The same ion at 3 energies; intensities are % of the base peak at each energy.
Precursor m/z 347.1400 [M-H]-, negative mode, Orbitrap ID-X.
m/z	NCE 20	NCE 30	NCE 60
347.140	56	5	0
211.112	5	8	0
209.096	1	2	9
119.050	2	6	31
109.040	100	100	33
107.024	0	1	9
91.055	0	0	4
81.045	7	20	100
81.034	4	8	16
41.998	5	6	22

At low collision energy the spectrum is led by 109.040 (C5H5N2O-); at high energy, 81.045 (C4H5N2-) takes over.
Q: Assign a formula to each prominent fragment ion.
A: 119.050 C8H7O-; 109.040 C5H5N2O-; 81.045 C4H5N2-; 41.998 CNO-
Q: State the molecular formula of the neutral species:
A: C21H20N2O3
Q: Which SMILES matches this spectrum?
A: Cc1ccc(C(O)(C(=O)NN=Cc2ccco2)c2ccc(C)cc2)cc1
